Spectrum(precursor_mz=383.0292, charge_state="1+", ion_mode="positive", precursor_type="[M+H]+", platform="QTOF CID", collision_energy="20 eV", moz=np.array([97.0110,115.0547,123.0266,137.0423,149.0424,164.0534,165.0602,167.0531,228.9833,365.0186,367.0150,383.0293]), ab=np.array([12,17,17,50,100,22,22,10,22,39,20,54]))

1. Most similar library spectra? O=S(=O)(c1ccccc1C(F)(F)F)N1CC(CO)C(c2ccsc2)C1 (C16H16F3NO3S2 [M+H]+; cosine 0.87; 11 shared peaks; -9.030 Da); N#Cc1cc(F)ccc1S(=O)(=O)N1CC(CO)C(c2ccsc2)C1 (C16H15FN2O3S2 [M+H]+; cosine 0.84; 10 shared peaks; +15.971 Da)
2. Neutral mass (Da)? 382.0213
3. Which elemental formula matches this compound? C16H15ClN2O3S2
4. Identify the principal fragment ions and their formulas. 365.0186 C16H14ClN2O2S2+; 149.0424 C9H9S+; 137.0423 C8H9S+
5. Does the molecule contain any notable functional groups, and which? alcohol; nitrile; sulfonamide; benzene ring; pyrrolidine; thiophene; aryl chloride
6. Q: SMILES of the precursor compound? N#Cc1cc(Cl)ccc1S(=O)(=O)N1CC(CO)C(c2ccsc2)C1
